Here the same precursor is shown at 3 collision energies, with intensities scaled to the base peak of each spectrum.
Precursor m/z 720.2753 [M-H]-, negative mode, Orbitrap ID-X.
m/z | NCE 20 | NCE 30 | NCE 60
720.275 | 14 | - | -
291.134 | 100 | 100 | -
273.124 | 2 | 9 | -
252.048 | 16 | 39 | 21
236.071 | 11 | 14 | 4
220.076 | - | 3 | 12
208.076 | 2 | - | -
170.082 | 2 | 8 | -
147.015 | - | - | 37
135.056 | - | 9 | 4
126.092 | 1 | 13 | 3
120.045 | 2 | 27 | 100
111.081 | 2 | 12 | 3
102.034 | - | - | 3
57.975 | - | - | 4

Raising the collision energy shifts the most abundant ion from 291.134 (C15H19N2O4-) to 120.045 (C7H6NO-).
MS2 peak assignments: 291.134 C15H19N2O4-, 252.048 C15H10NOS-, 147.015 C8H5NS-, 126.092 C7H12NO-, 120.045 C7H6NO-, 111.081 C7H11O-. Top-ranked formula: C41H43N3O7S. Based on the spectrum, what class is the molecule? Azoles / Oxazoles. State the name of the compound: Tubacin. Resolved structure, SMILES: O=C(CCCCCCC(=O)Nc1ccc(C2OC(CSc3nc(-c4ccccc4)c(-c4ccccc4)o3)CC(c3ccc(CO)cc3)O2)cc1)NO.
